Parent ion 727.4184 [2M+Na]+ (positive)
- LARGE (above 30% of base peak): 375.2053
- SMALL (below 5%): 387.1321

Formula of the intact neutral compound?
C22H28N2O2
Peak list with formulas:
375.2053 C22H28N2NaO2+
What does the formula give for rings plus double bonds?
10
Instrument:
Bruker timsTOF Pro 2
Energy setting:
40 eV
CCS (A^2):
258.4
